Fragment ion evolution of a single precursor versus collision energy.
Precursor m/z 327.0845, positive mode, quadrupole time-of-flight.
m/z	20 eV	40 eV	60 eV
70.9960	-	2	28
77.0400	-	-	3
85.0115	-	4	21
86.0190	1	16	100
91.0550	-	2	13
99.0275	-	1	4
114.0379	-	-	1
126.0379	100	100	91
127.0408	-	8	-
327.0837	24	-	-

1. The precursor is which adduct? [M+H]+
2. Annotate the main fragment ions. 126.0379 C6H8NS+, 91.0550 C7H7+
3. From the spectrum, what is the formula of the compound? C14H18N2O3S2
4. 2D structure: COc1ccc(C)cc1S(=O)(=O)NCc1nc(C)c(C)s1
